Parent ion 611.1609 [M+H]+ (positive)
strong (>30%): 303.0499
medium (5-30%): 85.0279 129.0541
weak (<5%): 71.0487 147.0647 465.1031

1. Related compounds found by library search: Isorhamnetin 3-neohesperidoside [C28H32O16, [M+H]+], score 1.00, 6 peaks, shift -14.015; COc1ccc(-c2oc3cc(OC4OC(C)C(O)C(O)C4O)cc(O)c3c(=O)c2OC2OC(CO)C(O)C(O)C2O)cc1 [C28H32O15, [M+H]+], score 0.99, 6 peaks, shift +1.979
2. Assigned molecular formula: C27H30O16
3. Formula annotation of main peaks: 303.0499 C15H11O7+, 129.0541 C6H9O3+, 85.0279 C4H5O2+
4. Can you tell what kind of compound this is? Flavonoids / Flavonoid glycosides
5. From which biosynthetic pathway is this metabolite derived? Shikimates and Phenylpropanoids / Flavonoids / Flavonols
6. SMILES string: CC1OC(OCC2OC(Oc3c(-c4ccc(O)c(O)c4)oc4cc(O)cc(O)c4c3=O)C(O)C(O)C2O)C(O)C(O)C1O
7. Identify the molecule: RUTIN
8. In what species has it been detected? Hypericum perforatum, Styphnolobium japonicum, Vitis vinifera, Ginkgo biloba and others
9. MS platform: Orbitrap ID-X
10. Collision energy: NCE 15
